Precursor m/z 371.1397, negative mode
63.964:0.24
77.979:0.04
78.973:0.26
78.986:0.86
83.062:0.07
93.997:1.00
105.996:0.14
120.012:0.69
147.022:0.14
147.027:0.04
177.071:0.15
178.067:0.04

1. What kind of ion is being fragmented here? [M+HCOO]-
2. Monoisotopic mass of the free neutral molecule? 326.1413
3. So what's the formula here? C14H22N4O3S
4. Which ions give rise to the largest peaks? 147.022 C4H7N2O2S-, 120.012 C3H6NO2S-, 105.996 C2H4NO2S-, 93.997 CH4NO2S-, 83.062 C4H7N2-, 78.986 CH3O2S-, 78.973 HNO2S-, 63.964 O2S-
5. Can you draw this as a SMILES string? CC(NC(=O)N1CCCN(S(C)(=O)=O)CC1)c1cccnc1
6. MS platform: Bruker timsTOF Pro 2
7. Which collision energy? 60 eV
8. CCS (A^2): 182.2
